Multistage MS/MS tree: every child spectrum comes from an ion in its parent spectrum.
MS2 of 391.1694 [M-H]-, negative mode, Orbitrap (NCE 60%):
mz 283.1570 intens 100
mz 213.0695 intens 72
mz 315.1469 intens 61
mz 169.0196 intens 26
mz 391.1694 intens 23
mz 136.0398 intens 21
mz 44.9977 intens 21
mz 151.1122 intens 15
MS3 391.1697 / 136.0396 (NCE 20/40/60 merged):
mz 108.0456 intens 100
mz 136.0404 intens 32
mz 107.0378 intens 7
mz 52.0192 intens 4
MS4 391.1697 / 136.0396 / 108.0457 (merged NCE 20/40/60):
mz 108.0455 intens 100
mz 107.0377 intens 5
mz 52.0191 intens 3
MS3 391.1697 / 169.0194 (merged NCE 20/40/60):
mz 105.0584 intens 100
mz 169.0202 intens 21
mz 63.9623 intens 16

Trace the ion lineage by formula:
C20H27N2O4S-, minus C13H20NO2 gives C7H7NO2S-
formula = C20H28N2O4S
smiles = Cc1ccc(S(=O)(=O)N(C)C)cc1NC(=O)C12CCC(C)(C(=O)C1)C2(C)C
